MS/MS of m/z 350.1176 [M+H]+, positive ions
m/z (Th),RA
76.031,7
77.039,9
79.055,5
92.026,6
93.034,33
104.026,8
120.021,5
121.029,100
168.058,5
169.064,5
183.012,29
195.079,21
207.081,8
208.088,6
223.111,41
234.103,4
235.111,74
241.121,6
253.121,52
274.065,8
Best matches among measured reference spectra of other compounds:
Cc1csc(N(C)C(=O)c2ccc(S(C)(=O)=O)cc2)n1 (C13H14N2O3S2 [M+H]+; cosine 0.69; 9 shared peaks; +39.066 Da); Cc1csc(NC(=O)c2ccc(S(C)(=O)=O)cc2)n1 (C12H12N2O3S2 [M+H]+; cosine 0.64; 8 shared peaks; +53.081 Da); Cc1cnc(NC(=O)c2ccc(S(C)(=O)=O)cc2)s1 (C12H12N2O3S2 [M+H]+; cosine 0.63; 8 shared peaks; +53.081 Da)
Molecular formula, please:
C16H19N3O4S
Formula, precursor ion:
C16H20N3O4S+
Structure, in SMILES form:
CS(=O)(=O)c1ccc(C(=O)Nc2cc(C3CCOCC3)[nH]n2)cc1
Which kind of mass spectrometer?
Bruker timsTOF Pro 2
Energy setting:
60 eV
CCS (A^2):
193.2
